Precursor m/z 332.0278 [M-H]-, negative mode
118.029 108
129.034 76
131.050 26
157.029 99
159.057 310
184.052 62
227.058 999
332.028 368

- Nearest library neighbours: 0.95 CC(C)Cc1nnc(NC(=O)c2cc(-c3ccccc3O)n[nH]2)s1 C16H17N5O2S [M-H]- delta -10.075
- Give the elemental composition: C13H11N5O2S2
- Assign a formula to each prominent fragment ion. 184.052 C10H6N3O-; 159.057 C9H7N2O-
- 2D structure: CSc1nnc(NC(=O)c2cc(-c3ccccc3O)n[nH]2)s1
- Give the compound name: 3-(2-hydroxyphenyl)-N-[5-(methylsulfanyl)-1,3,4-thiadiazol-2-yl]-1H-pyrazole-5-carboxamide
- Instrument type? Bruker timsTOF Pro 2
- Energy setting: 20/40/60 eV combined
- Collision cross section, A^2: 174.3
